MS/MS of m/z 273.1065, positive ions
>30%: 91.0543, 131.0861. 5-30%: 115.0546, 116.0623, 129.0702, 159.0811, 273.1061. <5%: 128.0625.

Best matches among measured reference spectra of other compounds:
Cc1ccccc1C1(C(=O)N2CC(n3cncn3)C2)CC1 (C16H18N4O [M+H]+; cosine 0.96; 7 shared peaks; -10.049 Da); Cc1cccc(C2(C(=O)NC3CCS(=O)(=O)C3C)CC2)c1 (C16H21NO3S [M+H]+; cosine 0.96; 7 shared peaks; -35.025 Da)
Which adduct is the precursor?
[M+H]+
Mass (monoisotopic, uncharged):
272.0983
What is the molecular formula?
C15H16N2OS
Key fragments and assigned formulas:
131.0861 C10H11+, 116.0623 C9H8+, 91.0543 C7H7+
Substructures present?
amide; benzene ring; thiazole
Molecular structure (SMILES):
Cc1cccc(C2(C(=O)NCc3nccs3)CC2)c1
Which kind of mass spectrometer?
Bruker timsTOF Pro 2
CE:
stepped 20/40/60 eV
CCS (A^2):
166.1
